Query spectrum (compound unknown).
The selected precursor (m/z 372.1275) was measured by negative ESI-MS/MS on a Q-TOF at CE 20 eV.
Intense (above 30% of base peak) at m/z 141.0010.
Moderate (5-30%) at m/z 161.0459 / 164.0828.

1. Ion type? [M-H]-
2. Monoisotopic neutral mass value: 373.1348
3. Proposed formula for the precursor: C20H22NO4S-
4. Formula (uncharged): C20H23NO4S
5. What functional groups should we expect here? amide; benzene ring
6. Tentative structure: c1ccc(S(=O)(=O)Cc2ccccc2NC(=O)CCC2CCOC2)cc1
